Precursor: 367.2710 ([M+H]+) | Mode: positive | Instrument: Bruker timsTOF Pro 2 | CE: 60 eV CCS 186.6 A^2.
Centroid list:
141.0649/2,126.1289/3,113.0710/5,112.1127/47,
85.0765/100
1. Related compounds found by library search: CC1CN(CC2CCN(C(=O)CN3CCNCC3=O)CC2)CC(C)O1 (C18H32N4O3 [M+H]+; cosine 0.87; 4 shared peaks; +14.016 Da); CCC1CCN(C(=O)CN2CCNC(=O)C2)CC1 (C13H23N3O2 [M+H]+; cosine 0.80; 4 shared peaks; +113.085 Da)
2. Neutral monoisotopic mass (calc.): 366.2631
3. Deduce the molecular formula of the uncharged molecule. C19H34N4O3
4. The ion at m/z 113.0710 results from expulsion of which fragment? C14H26N2O2
5. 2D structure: CC1CN(CCC2CCN(C(=O)CN3CCNCC3=O)CC2)CC(C)O1
